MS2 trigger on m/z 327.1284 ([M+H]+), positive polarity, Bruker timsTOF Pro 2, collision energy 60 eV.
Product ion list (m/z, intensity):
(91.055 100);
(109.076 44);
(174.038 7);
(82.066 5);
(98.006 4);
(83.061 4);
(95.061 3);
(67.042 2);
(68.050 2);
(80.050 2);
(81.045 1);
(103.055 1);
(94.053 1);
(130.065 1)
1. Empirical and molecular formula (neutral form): C17H18N4OS
2. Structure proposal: Cn1nccc1CCNC(=O)c1cnc(Cc2ccccc2)s1
3. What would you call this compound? 2-benzyl-N-[2-(1-methyl-1H-pyrazol-5-yl)ethyl]-1,3-thiazole-5-carboxamide
